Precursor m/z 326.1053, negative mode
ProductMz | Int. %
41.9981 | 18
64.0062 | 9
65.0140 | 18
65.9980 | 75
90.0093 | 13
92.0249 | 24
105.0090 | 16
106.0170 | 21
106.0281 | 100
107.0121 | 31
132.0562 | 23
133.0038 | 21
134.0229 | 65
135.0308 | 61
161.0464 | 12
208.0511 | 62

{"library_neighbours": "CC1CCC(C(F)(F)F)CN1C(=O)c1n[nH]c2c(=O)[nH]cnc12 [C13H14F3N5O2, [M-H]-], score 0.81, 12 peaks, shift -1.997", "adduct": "[M-H]-", "formula": "C16H14FN5O2", "fragments": "135.0308 C5H3N4O-, 134.0229 C5H2N4O-, 106.0281 C4H2N4-, 41.9981 CNO-", "diagnostic_ions": "41.9981 = cyanate", "smiles": "O=C(c1[nH]nc2c(=O)[nH]cnc12)N(Cc1ccccc1F)C1CC1", "instrument": "Orbitrap ID-X", "collision_energy": "NCE 60%"}
